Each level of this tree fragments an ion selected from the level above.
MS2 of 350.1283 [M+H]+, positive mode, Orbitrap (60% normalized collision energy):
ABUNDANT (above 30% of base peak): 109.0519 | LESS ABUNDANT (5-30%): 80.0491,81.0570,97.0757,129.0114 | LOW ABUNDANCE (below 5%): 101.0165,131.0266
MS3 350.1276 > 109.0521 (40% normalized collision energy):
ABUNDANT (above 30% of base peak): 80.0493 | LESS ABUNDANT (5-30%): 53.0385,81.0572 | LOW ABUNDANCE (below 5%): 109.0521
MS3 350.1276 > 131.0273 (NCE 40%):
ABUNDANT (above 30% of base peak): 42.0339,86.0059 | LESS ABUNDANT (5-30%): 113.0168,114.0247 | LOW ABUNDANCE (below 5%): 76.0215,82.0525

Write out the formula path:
C15H20N5O3S+ -(C9H13N4O2S)-> C6H7NO+
Q: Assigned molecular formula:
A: C15H19N5O3S
Q: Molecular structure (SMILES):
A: Cc1cc(C)n(C(CNS(=O)(=O)c2cn(C)cn2)c2ccco2)n1
